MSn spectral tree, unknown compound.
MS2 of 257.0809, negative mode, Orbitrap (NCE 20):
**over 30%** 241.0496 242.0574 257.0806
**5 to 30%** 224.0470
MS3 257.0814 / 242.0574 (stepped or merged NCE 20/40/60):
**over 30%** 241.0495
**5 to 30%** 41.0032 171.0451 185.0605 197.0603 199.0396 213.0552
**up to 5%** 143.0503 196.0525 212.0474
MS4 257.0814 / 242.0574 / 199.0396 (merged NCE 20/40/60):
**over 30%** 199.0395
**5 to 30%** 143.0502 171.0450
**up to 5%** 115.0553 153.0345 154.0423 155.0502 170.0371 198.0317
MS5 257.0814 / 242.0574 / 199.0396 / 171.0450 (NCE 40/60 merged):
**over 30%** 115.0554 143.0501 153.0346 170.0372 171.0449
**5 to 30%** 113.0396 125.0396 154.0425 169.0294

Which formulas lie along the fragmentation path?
C15H13O4-, minus CH3 gives C14H10O4-, minus C2H3O gives C12H7O3-, minus CO gives C11H7O2-
Question: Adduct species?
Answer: [M-H]-
Question: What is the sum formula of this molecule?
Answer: C15H14O4
Question: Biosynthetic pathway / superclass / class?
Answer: Shikimates and Phenylpropanoids; Stilbenoids
Question: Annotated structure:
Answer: COc1cc(C=Cc2cc(O)cc(O)c2)ccc1O
Question: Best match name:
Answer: Isorhapontigenin
Question: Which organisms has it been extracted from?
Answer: Picea glauca, Gnetum parvifolium, among others
